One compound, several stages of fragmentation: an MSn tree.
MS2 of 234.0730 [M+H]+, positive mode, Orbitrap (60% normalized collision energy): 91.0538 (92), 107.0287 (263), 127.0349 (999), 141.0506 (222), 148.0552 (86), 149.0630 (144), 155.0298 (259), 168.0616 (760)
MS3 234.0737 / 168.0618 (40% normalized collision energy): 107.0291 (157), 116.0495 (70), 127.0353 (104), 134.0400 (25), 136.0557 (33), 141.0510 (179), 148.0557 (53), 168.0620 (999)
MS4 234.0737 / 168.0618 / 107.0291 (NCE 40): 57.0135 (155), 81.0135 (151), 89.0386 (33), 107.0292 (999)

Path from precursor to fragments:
C10H11F3NO2+, minus CH3FO2 gives C9H8F2N+, minus C2H4FN gives C7H4F+
formula	C10H10F3NO2
smiles	CNC(C(=O)O)c1ccccc1C(F)(F)F
